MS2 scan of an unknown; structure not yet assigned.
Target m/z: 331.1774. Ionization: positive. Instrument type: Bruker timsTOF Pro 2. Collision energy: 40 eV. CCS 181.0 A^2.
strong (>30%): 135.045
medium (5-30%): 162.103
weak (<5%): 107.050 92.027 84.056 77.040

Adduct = [M+H]+
Formula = C17H22N4O3
Smiles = c1cc(C(=O)NCC2CC(c3nncn3C)CC2O)ccc1OC
